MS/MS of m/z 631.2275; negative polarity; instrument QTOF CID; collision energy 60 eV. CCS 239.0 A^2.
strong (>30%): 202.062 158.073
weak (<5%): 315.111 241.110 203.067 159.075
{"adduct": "[2M-H]-", "formula": "C15H16N4O4", "fragments": "158.073 C9H8N3-", "smiles": "Cc1cc(C(=O)N2CCOCC2C(=O)O)ccc1-n1cncn1"}
